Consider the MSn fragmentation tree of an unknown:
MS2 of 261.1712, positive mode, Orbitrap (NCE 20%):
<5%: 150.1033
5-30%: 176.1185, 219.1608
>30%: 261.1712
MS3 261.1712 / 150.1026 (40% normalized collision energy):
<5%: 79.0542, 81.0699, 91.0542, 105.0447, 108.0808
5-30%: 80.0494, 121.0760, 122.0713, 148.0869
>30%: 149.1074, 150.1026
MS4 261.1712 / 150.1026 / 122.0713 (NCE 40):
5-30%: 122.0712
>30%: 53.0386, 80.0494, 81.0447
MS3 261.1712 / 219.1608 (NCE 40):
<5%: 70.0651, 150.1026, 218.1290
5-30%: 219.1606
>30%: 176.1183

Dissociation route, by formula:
C14H21N4O+, minus C6H9NO gives C8H12N3+, minus C2H4 gives C6H8N3+
C14H21N4O+, minus C2H2O gives C12H19N4+
1. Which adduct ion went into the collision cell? [M+H]+
2. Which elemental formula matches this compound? C14H20N4O
3. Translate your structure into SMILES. CC(=O)N1CCN(c2ncc3c(n2)CCCC3)CC1
4. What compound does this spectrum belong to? 1-[4-(5,6,7,8-tetrahydroquinazolin-2-yl)piperazin-1-yl]ethan-1-one
